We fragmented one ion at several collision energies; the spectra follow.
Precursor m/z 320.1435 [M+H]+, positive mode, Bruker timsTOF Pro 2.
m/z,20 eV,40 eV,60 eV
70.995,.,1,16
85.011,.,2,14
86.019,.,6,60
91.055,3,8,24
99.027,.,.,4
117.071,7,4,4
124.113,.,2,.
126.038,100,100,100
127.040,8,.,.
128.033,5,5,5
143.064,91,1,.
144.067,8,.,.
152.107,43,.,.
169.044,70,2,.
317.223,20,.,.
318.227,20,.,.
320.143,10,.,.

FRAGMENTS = 169.044 C7H9N2OS+; 152.107 C9H14NO+; 143.064 C6H11N2S+; 126.038 C6H8NS+; 91.055 C7H7+
FORMULA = C16H21N3O2S
SMILES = Cc1nc(CNC(=O)NC(CO)Cc2ccccc2)sc1C
